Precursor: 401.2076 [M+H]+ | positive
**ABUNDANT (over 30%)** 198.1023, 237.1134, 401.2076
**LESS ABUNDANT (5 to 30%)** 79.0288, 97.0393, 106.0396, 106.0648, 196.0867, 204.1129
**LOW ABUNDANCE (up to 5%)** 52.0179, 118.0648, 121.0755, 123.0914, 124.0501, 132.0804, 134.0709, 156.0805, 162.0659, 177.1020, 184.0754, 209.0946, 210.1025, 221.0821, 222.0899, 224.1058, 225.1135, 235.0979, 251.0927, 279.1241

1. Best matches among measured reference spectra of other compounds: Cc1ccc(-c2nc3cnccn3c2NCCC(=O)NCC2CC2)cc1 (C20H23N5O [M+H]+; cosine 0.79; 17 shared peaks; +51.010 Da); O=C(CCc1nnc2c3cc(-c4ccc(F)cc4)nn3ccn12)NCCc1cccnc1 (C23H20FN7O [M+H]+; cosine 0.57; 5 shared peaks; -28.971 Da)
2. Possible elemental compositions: C18H24F4N6 (+1.2 ppm), C23H24N6O (-2.1 ppm), C16H29N6O4P (+3.8 ppm), C17H37ClN2O2S2 (+4.6 ppm); 41 CHNOPSFCl formulas within 5 ppm
3. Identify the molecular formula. C23H24N6O
4. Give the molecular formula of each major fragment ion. 237.1134 C14H13N4+; 221.0821 C13H9N4+; 196.0867 C12H10N3+; 123.0914 C7H11N2+; 106.0648 C7H8N+
5. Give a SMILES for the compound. Cc1ccc(-c2nc3cnccn3c2NCCC(=O)NC(C)c2ccccn2)cc1
6. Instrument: Orbitrap ID-X
7. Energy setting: NCE 20/45/60 merged
